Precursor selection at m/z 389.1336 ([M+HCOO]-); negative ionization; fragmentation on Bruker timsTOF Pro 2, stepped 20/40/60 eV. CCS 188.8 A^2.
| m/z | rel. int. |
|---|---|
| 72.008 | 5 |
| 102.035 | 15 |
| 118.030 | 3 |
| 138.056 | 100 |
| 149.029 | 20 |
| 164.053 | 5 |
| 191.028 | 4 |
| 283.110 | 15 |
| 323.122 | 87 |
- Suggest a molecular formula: C16H19F3N2O3
- Structural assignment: C1C(CO)C=CC1NC(=O)NC(c1ccc(OC)cc1)C(F)(F)F
